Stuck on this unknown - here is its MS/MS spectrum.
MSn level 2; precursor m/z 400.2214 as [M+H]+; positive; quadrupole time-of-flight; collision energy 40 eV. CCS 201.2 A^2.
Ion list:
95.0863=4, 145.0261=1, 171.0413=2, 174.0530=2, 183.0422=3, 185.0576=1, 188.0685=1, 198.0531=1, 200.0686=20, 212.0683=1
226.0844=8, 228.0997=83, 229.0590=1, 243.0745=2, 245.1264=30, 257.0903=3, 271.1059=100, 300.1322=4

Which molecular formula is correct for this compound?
C20H28F3N3O2
Deduced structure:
C(NC(=O)NC1CCN(CC)C1c1cc(F)c(F)c(F)c1)C1CCOC1(C)C
